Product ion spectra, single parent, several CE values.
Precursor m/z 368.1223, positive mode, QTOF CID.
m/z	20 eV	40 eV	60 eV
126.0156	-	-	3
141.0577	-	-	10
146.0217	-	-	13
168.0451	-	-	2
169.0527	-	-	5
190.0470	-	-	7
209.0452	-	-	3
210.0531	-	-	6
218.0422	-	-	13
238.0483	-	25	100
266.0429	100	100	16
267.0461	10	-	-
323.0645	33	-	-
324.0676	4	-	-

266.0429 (C13H7F3NO2+) is most intense at low collision energy but is overtaken by 238.0483 (C12H7F3NO+) at high collision energy.
{"adduct": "[M+H]+", "fragments": "323.0645 C15H10F3N2O3+; 266.0429 C13H7F3NO2+; 238.0483 C12H7F3NO+; 146.0217 C6H3F3N+", "formula": "C17H16F3N3O3", "smiles": "C(F)(F)(F)c1ccc(Oc2ccc(C(=O)NCC(=O)N(C)C)cc2)nc1", "name": "N,N-dimethyl-2-[(4-{[5-(trifluoromethyl)pyridin-2-yl]oxy}phenyl)formamido]acetamide"}
